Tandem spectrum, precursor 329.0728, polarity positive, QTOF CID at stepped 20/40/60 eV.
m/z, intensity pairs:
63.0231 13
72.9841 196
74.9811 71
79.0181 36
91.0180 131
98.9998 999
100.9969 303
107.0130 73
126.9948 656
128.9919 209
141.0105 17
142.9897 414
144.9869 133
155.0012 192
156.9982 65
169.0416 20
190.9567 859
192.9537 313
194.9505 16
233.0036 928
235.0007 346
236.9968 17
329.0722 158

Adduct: [M+H]+
Formula: C14H17ClN2O3S
Smiles: C(CC)Oc1cc(S(=O)(=O)n2nc(C)cc2C)ccc1Cl
